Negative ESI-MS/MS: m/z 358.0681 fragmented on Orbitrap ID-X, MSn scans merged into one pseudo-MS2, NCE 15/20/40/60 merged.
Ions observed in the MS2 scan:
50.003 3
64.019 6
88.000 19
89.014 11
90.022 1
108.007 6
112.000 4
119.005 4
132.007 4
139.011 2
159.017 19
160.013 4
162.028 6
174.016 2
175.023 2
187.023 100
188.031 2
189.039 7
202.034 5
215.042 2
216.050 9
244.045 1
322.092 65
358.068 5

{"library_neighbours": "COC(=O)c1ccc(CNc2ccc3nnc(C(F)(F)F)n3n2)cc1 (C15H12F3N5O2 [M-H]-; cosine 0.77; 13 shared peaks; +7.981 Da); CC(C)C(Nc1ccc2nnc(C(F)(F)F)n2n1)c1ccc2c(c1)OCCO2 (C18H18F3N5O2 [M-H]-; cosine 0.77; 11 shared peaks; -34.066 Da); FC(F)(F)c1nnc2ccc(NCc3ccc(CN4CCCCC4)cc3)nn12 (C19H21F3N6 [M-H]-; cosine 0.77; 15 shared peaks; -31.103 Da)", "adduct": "[M+Cl]-", "candidate_formulas": "C16H18FNO3S (-1.4 ppm), C10H19FN5O2PS (+1.8 ppm), C14H12F3N5O (-2.2 ppm); 27 CHNOPSFCl formulas within 5 ppm", "formula": "C14H12F3N5O", "neutral_losses": "ClH (hydrogen chloride) to 322.092", "rdbe": "10", "groups": "alcohol; benzene ring; trifluoromethyl", "smiles": "OC(CNc1ccc2nnc(C(F)(F)F)n2n1)c1ccccc1"}
